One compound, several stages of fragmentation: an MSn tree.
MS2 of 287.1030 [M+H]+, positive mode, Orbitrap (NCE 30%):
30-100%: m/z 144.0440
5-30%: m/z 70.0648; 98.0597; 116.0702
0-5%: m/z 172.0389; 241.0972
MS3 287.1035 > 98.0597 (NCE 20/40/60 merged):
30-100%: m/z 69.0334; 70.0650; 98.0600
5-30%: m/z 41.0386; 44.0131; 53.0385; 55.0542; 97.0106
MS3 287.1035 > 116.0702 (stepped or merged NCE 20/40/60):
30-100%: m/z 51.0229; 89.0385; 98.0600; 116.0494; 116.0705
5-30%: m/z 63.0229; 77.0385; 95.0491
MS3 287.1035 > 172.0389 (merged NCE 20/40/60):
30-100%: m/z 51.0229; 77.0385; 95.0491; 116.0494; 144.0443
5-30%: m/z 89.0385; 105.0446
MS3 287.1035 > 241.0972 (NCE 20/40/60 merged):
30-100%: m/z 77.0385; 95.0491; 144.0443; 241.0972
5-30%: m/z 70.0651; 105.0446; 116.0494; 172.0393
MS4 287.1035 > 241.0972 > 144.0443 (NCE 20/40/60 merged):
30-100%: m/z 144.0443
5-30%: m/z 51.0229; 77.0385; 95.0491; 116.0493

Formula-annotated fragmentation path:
C15H15N2O4+ -(C10H7NO3)-> C5H8NO+
C15H15N2O4+ -(C10H5NO2)-> C5H10NO2+
C15H15N2O4+ -(C5H9NO2)-> C10H6NO2+
C15H15N2O4+ -(CH2O2)-> C14H13N2O2+ -(C5H7NO)-> C9H6NO+
Formula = C15H14N2O4
Smiles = O=C(O)C1CCN(C(=O)c2cc(-c3ccccc3)no2)C1
